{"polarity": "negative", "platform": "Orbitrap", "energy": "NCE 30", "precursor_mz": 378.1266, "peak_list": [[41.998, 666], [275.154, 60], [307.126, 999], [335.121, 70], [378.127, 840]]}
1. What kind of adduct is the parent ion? [M-H]-
2. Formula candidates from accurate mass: C13H19F6N3O3 (+2.2 ppm), C17H22F4NO2P (+3.8 ppm), C21H21N3O2S (-4.1 ppm); 59 CHNOPSFCl formulas within 5 ppm
3. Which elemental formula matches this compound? C21H21N3O2S
4. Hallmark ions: 41.998 = cyanate
5. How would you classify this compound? Phenylpiperidines
6. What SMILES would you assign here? NC1CCCN(c2c(C=C3SC(=O)NC3=O)cccc2-c2ccccc2)C1
